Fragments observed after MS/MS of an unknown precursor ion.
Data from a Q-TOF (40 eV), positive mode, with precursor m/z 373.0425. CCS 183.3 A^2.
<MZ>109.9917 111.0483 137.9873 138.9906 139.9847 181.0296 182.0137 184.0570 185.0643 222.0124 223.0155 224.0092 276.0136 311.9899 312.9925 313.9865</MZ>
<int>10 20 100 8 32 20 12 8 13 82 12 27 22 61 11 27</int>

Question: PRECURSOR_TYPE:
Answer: [M+H]+
Question: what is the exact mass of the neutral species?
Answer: 372.0347
Question: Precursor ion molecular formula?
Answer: C15H15ClFN2O4S+
Question: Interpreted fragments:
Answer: 311.9899 C13H8ClFNO3S+, 276.0136 C13H7FNO3S+
Question: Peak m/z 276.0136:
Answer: C13H7FNO3S+
Question: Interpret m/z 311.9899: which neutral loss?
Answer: C2H7NO
Question: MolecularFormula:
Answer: C15H14ClFN2O4S
Question: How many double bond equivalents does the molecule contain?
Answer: 9
Question: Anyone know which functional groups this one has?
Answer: amide; alcohol; aniline nitrogen; sulfonamide; benzene ring; aryl fluoride; aryl chloride
Question: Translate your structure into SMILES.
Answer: c1cc(NS(=O)(=O)c2cc(C(=O)NCCO)ccc2Cl)ccc1F
